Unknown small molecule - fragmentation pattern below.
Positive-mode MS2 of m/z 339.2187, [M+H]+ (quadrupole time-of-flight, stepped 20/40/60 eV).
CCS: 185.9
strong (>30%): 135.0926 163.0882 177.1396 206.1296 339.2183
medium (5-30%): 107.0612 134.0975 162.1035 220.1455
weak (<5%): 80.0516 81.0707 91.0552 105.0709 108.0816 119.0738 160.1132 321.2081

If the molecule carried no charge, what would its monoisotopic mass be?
338.2107
Best-matching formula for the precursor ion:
C20H27N4O+
Annotate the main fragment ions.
206.1296 C11H16N3O+, 177.1396 C11H17N2+, 135.0926 C8H11N2+
Which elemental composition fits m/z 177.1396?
C11H17N2+
What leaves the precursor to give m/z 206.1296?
C9H11N
Provide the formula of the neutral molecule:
C20H26N4O
Anyone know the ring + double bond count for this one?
10
Functional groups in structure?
amide; tertiary amine; benzene ring; piperazine; pyrazole
Structure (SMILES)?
CN1CCN(C(=O)Cc2n[nH]c3c2CCCC3)C(c2ccccc2)C1
Record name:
1-(4-methyl-2-phenylpiperazin-1-yl)-2-(4,5,6,7-tetrahydro-1H-indazol-3-yl)ethan-1-one
